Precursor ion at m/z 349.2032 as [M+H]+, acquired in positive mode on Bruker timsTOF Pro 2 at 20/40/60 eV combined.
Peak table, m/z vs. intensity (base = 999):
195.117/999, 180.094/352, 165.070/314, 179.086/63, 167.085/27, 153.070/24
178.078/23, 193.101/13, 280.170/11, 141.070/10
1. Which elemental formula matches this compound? C21H24N4O
2. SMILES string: Cc1ccc(C(NC(=O)CCCn2cncn2)c2ccccc2)cc1C
